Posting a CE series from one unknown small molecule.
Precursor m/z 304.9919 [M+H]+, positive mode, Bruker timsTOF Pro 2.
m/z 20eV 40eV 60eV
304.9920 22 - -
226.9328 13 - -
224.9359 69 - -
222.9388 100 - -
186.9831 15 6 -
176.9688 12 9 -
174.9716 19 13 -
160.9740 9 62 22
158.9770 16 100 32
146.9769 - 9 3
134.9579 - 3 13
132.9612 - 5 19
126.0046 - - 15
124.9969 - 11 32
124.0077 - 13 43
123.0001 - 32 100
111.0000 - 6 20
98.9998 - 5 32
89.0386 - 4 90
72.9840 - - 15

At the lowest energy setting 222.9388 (C7H5Cl2O2S+) is the base peak; at the highest, 123.0001 (C7H4Cl+) is.
{"formula": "C11H10Cl2N2O2S", "smiles": "c1c(C)c(Cl)cc(Cl)c1S(=O)(=O)n1ccc(C)n1"}
